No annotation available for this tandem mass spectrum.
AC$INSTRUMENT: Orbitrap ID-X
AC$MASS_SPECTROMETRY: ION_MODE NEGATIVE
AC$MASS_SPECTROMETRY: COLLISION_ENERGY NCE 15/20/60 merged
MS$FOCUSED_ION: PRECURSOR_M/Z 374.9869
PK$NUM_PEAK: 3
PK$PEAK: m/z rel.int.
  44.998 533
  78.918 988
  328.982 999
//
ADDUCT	[M+HCOO]-
PRECURSOR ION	C17H12BrO5-
FRAGMENTS	328.982 C16H10BrO3-, 78.918 Br-
FORMULA	C16H11BrO3
SMILES	Cc1oc2ccc(O)cc2c1C(=O)c1ccc(Br)cc1
